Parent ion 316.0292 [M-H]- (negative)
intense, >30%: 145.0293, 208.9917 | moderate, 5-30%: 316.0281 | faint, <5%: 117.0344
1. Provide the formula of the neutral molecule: C15H11NO5S
2. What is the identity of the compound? N-(2-hydroxyphenyl)-2-oxo-2H-chromene-6-sulfonamide
3. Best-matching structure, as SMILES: O=c1ccc2cc(S(=O)(=O)Nc3ccccc3O)ccc2o1
4. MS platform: Bruker timsTOF Pro 2
5. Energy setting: stepped 20/40/60 eV
6. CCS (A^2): 224.8
